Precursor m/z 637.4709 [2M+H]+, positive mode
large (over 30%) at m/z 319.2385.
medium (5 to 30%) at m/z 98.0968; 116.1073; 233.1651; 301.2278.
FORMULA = C19H30N2O2
FRAGMENTS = 319.2385 C19H31N2O2+; 301.2278 C19H29N2O+; 233.1651 C14H21N2O+; 116.1073 C6H14NO+; 98.0968 C6H12N+
GROUPS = alcohol; urea; benzene ring
SMILES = CC(C)c1ccc(CCCNC(=O)N2CC(C(C)(C)O)C2)cc1
INSTRUMENT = Bruker timsTOF Pro 2
COLLISION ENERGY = 40 eV
CCS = 266.6
